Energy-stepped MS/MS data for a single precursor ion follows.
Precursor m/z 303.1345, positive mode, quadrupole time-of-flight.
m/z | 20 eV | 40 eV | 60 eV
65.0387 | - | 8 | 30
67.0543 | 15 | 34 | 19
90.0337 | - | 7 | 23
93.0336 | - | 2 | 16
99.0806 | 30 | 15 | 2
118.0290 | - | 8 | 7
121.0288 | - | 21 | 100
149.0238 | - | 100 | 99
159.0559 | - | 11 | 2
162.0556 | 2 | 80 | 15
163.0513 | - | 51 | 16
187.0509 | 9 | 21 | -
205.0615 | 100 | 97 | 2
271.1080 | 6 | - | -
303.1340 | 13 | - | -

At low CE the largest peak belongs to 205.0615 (C10H9N2O3+); by high CE, 121.0288 (C7H5O2+) is largest.
What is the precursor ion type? [M+H]+. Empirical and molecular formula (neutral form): C16H18N2O4. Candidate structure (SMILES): COC1CCCC1OC(=O)c1cccc(-c2nnc(C)o2)c1.
